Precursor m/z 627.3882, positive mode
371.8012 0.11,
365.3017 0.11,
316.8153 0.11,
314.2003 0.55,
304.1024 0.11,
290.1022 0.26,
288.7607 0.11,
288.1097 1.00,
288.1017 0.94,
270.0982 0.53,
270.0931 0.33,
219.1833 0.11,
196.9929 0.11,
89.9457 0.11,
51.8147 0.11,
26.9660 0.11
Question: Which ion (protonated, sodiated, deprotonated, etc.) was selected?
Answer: [2M+H]+
Question: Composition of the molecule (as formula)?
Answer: C17H23N5O
Question: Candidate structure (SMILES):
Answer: Cc1cc(C)c(C(=O)N2CCCC2Cn2cc(C3CC3)nn2)[nH]1
Question: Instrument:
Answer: Bruker timsTOF Pro 2
Question: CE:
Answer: 20 eV
Question: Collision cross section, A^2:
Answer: 228.8
